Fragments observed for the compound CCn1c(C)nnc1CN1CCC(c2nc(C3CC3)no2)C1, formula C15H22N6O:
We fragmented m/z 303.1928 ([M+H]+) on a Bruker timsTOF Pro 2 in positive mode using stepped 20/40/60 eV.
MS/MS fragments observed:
dominant | 192.1143, 303.1932
intermediate | 82.0662, 95.0613, 110.0609
minor | 112.0877
